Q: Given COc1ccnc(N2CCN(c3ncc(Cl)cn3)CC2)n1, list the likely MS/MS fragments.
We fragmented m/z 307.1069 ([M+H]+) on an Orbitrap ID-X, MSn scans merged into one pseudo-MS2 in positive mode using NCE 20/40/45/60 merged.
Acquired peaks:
strong (>30%): 152.0817 [C7H10N3O+] 156.0321 [C6H7ClN3+] 307.1069 [C13H16ClN6O+]
medium (5-30%): 42.0338 [C2H4N+] 83.0602 [C4H7N2+] 95.0602 96.0442 109.0395 [C5H5N2O+] 114.0104 129.0213 130.0166 [C4H5ClN3+] 131.0006 182.0480 [C8H9ClN3+]
weak (<5%): 93.0446 [C5H5N2+] 103.0056 124.0868 [C6H10N3+]
